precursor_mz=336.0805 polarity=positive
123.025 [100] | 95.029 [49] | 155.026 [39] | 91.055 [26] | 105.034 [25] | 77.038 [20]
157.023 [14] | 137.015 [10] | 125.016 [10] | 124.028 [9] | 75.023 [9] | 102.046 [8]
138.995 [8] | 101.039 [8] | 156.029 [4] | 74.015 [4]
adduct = [M+H]+
candidate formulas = C11H18F4NO2PS (+0.1 ppm), C17H15ClFNO3 (+2.3 ppm), C13H8F3N7O (-3.0 ppm), C7H13ClF3N7O3 (+3.5 ppm), C10H14FN5O5S (+9.7 ppm); 89 CHNOPSFCl formulas within 10 ppm
formula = C17H15ClFNO3
fragments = 155.026 C8H8ClO+, 123.025 C7H4FO+, 95.029 C6H4F+
groups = ester, amide, methoxy, benzene ring, aryl fluoride, aryl chloride
smiles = COC(=O)CC(NC(=O)c1ccccc1F)c1ccccc1Cl
instrument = Bruker timsTOF Pro 2
collision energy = 60 eV
ccs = 170.9
